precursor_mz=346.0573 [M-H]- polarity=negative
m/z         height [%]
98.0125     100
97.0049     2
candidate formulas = C12H10ClN9O2 (-0.1 ppm), C14H13ClF3N3O2 (-0.8 ppm), C14H15F2NO5S (+1.9 ppm), C13H19ClN3O2PS (+6.2 ppm), C15H14N3O5P (-7.3 ppm); 97 CHNOPSFCl formulas within 10 ppm
formula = C14H13ClF3N3O2
smiles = o1nc(C(F)(F)F)nc1CNC(=O)C(C)(C)c1cccc(Cl)c1
instrument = Bruker timsTOF Pro 2
collision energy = 60 eV
ccs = 177.0
